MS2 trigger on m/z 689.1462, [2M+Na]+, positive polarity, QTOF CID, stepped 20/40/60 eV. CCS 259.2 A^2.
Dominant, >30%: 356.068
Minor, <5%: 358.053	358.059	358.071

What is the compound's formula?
C15H15N3O4S
Fragment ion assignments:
356.068 C15H15N3NaO4S+
